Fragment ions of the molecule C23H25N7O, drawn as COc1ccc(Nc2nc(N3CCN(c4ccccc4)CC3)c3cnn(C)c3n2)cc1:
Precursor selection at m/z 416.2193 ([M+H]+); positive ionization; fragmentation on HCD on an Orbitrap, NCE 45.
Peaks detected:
+++ (30-100%): 297.1459
++ (5-30%): 416.2204 323.1617 282.1226 254.1033 146.0960 120.0803
+ (0-5%): 104.0489
